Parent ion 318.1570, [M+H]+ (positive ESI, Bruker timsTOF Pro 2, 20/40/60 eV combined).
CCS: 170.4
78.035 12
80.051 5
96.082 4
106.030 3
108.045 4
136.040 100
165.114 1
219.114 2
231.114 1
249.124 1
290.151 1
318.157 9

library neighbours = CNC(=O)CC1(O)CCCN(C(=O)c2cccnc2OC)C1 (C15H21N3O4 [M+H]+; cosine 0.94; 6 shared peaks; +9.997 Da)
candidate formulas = C9H25Cl2N7O (-0.1 ppm), C14H27Cl2F2N (+2.7 ppm), C15H19N5O3 (+2.9 ppm), C15H27NO2S2 (+4.4 ppm); 32 CHNOPSFCl formulas within 10 ppm
formula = C15H19N5O3
smiles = COc1ncccc1C(=O)N1CCCC(O)(Cn2ccnn2)C1
name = 1-(2-methoxypyridine-3-carbonyl)-3-[(1H-1,2,3-triazol-1-yl)methyl]piperidin-3-ol
